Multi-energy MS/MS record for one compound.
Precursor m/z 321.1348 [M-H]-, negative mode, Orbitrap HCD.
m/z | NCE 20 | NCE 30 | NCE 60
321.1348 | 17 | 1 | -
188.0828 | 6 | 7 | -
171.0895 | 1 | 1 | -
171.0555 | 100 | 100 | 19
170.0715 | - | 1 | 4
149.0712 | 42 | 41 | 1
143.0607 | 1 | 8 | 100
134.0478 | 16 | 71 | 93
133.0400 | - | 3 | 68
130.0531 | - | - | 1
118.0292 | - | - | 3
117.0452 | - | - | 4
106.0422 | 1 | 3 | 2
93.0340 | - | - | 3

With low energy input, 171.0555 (C10H7N2O-) is the prominent product ion; with high energy input, 143.0607 (C9H7N2-) is.
What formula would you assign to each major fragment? 171.0555 C10H7N2O-, 149.0712 C8H9N2O-, 143.0607 C9H7N2-, 134.0478 C7H6N2O-, 133.0400 C7H5N2O-
Which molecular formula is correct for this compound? C18H18N4O2
Can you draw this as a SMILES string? COc1ccc(C=NNC(=O)CCc2nc3ccccc3[nH]2)cc1
Proposed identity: 3-(1H-benzimidazol-2-yl)-N'-(4-methoxybenzylidene)propanohydrazide
